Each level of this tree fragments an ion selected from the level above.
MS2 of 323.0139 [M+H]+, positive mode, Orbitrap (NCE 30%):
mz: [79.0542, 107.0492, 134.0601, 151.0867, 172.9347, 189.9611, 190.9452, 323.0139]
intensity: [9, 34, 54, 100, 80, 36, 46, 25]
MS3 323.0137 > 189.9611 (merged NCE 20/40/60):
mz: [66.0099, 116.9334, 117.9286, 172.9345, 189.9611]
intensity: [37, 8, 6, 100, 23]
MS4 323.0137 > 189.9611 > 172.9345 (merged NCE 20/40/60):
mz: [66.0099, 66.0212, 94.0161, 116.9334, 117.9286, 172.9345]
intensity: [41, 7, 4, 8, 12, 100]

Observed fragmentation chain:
C12H12BrN4O2+ -(C8H7NO)-> C4H5BrN3O+ -(H3N)-> C4H2BrN2O+
Best-fit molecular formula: C12H11BrN4O2
Top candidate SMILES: COc1ccccc1C=NNC(=O)c1[nH]ncc1Br
